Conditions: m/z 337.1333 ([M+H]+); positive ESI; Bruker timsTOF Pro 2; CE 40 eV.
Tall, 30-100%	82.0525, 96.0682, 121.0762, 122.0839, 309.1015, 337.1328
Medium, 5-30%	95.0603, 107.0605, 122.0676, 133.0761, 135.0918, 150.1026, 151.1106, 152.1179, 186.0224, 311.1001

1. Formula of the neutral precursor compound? C15H20N4O3S
2. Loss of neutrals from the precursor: C2H4 (ethylene) to 309.1015
3. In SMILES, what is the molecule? C1(CNS(=O)(=O)c2ccc(OCC)nc2)CCc2nccn2C1
4. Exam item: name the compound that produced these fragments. 6-ethoxy-N-({5H,6H,7H,8H-imidazo[1,2-a]pyridin-6-yl}methyl)pyridine-3-sulfonamide
